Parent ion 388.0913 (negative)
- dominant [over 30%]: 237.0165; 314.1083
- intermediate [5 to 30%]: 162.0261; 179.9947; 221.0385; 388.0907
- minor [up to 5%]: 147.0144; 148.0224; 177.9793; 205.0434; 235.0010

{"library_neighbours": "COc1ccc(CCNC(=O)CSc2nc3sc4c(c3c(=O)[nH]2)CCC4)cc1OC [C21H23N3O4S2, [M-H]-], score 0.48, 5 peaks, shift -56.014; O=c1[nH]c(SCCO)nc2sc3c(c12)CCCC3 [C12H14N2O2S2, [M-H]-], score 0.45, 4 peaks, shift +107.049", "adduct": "[M-H]-", "candidate_formulas": "C17H19N5O2S2 (+1.4 ppm), C14H20F5N3S2 (-8.5 ppm), C15H21Cl2N5O3 (-9.2 ppm); 156 CHNOPSFCl formulas within 10 ppm", "formula": "C17H19N5O2S2", "precursor_ion": "C17H18N5O2S2-", "smiles": "Cc1cc(NC(=O)CSc2nc3sc4c(c3c(=O)n2C)CCC4)n(C)n1", "instrument": "Bruker timsTOF Pro 2", "collision_energy": "stepped 20/40/60 eV", "ccs": "213.8"}
